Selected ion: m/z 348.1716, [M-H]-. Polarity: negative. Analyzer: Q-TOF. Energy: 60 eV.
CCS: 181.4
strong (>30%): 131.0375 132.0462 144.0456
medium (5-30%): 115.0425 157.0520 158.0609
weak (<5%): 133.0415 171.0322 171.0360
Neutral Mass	349.1790
Formula	C21H23N3O2
Fragments	158.0609 C10H8NO-, 144.0456 C9H6NO-, 132.0462 C8H6NO-, 131.0375 C8H5NO-, 115.0425 C8H5N-
Groups	amide; benzene ring; pyridine; indole
Smiles	C(=O)(Cc1c[nH]c2cccc(OCC)c12)N(Cc1cccnc1)C1CC1
